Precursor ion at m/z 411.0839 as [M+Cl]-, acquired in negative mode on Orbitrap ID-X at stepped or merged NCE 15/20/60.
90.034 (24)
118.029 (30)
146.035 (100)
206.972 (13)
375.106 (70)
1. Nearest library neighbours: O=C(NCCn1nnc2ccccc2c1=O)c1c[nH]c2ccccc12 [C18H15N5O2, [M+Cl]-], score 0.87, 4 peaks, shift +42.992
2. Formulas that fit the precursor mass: C18H15F3N4O2 (-0.6 ppm), C13H16ClF3N8 (+1.7 ppm), C15H24F4O2S2 (-2.4 ppm), C15H25ClN4OS2 (-3.5 ppm); 67 CHNOPSFCl formulas within 5 ppm
3. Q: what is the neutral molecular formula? C18H15F3N4O2
4. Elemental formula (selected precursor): C18H15ClF3N4O2-
5. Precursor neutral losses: ClH (hydrogen chloride) to 375.106
6. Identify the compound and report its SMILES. O=C(CCCn1nnc2ccccc2c1=O)Nc1ccc(C(F)(F)F)cc1
